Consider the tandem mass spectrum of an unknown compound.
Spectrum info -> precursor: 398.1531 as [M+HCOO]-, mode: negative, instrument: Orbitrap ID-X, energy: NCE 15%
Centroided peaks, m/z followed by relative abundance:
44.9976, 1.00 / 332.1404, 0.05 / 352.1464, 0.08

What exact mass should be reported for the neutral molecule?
353.1551
Composition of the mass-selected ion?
C18H22F2N3O5-
What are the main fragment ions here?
352.1464 C17H20F2N3O3-, 332.1404 C17H19FN3O3-
Fragment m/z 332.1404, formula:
C17H19FN3O3-
Which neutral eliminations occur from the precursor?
CH2O2 (formic acid from the adduct) to 352.1464
Top-ranked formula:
C17H21F2N3O3
Anyone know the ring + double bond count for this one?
8
What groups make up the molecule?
amide, pyridine, piperidine
Inferred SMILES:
O=C(NC1CC1)C1CCCN(C(=O)c2cccc(OCC(F)F)n2)C1
